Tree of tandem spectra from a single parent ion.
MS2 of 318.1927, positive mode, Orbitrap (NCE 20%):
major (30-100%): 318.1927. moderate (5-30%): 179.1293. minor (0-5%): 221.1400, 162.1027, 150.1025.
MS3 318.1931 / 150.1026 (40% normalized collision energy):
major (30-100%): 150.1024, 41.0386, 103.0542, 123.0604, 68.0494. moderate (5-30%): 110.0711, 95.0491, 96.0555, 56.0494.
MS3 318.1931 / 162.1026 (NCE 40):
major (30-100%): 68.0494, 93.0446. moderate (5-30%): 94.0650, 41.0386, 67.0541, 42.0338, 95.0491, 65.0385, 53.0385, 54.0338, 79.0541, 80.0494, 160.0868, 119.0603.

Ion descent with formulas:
C16H24N5O2+, minus C8H12N2O2 gives C8H12N3+
C16H24N5O2+, minus C7H12N2O2 gives C9H12N3+
1. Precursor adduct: [M+H]+
2. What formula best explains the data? C16H23N5O2
3. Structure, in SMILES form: O=C(CC1CCCC(=O)N1)NCc1nnc(C2CC2)n1C1CC1
4. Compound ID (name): N-[(4,5-dicyclopropyl-4H-1,2,4-triazol-3-yl)methyl]-2-(6-oxopiperidin-2-yl)acetamide
